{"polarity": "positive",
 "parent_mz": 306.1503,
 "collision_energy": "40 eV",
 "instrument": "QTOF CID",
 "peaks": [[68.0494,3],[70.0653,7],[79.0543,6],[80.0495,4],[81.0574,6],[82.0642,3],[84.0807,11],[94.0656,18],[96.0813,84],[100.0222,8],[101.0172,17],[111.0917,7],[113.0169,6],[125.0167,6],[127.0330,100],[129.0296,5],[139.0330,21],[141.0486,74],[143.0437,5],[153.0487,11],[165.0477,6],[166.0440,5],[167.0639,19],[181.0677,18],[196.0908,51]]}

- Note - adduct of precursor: [M+H]+
- Which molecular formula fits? C13H19N7S
- Substructure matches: tertiary amine; aniline nitrogen; piperazine; thiazole
- Elucidated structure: CC1CN(Cc2nnnn2C2CC2)CCN1c1nccs1
